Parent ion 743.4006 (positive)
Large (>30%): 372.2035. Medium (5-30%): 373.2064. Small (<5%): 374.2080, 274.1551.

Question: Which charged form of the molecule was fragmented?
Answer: [2M+H]+
Question: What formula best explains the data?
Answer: C19H25N5O3
Question: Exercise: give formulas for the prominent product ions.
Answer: 372.2035 C19H26N5O3+
Question: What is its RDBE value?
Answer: 10
Question: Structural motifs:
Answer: lactam, imide, urea, pyrrolidine, pyrazole
Question: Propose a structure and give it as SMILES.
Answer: Cn1nccc1N1CCCC(N2C(=O)C3CC4CCCCC4N3C2=O)C1=O
Question: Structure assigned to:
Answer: 2-[1-(1-methyl-1H-pyrazol-5-yl)-2-oxopiperidin-3-yl]-decahydro-1H-imidazo[1,5-a]indole-1,3-dione
Question: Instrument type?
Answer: Bruker timsTOF Pro 2
Question: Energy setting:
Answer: stepped 20/40/60 eV
Question: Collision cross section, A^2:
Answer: 271.9
